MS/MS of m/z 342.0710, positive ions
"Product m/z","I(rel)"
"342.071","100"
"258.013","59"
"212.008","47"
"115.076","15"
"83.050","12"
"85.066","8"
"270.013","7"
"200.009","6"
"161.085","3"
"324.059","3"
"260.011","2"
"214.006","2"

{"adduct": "[M+H]+", "neutral_mass": "341.0627", "formula": "C15H20BrNO3", "smiles": "Cc1cc(NC(=O)COCC2CCOC2)cc(C)c1Br", "name": "N-(4-bromo-3,5-dimethylphenyl)-2-[(oxolan-3-yl)methoxy]acetamide", "instrument": "Bruker timsTOF Pro 2", "collision_energy": "20 eV", "ccs": "175.5"}
